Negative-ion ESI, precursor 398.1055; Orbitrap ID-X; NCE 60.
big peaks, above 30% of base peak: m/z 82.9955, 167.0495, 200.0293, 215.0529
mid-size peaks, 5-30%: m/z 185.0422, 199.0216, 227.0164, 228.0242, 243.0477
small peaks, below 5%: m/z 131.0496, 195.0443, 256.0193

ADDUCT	[M-H]-
FORMULA	C21H21NO5S
NAME	4-hydroxy-2-(3-methoxyphenyl)-1-(oxolan-2-ylmethyl)-3-(thiophene-2-carbonyl)-2H-pyrrol-5-one
SMILES	C1(CN2C(=O)C(O)=C(C(=O)c3cccs3)C2c2cccc(OC)c2)CCCO1
